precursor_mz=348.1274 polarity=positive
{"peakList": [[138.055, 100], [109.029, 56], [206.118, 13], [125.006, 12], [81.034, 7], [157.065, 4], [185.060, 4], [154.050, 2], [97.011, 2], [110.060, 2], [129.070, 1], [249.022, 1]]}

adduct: [M+H]+
neutral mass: 347.1191
candidate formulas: C18H21NO4S (+2.9 ppm), C16H23F2NOS2 (+3.5 ppm), C10H20ClF2N5O4 (+8.5 ppm), C14H14F5N5 (+9.2 ppm); 72 CHNOPSFCl formulas within 10 ppm
formula: C18H21NO4S
smiles: CN(C(=O)c1occc1CS(=O)(=O)c1ccccc1)C1CCCC1
instrument: Bruker timsTOF Pro 2
collision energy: 40 eV
ccs: 180.4
